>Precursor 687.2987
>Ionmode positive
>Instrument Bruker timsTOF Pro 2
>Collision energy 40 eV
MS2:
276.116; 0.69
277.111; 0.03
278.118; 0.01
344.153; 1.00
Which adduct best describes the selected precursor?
[2M+H]+
What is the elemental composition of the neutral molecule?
C17H18FN5O2
